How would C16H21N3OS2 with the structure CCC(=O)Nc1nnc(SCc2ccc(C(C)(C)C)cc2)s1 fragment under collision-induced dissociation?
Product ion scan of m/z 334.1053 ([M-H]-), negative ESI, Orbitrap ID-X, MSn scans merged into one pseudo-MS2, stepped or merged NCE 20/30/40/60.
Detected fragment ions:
{41.014   5%, 57.976   84%, 68.001   3%, 97.041   23%, 130.962   100%, 186.987   47%, 188.018   3%, 334.104   13%}
